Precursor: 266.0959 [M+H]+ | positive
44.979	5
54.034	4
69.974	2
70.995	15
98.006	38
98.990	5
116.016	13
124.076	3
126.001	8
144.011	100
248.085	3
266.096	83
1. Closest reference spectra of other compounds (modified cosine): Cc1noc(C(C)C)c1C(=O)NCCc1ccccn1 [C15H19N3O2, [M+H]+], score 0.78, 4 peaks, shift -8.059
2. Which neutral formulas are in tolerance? C12H15N3O2S (+0.5 ppm), C12H12F5N (-1.4 ppm), C20H11N (-2.0 ppm); 11 CHNOPSFCl formulas within 5 ppm
3. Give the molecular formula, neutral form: C12H15N3O2S
4. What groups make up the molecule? amide; lactam; pyrrolidine
5. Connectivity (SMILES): s1nc(C(=O)N2CCC3(CNC(=O)C3)C2)cc1C
6. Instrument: Orbitrap ID-X
7. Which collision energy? merged NCE 20/45/60
